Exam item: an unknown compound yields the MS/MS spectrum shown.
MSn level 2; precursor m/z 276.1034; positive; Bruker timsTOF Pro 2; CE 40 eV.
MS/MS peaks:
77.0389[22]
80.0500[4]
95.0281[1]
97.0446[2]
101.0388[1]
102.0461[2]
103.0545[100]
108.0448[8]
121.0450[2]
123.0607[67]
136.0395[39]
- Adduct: [M+H]+
- What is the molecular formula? C15H14FNO3
- functional_groups: ester; benzene ring; pyridine; aryl fluoride
- Top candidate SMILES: Cc1ccc(C(=O)OCCc2ccc(F)cc2)c(=O)[nH]1
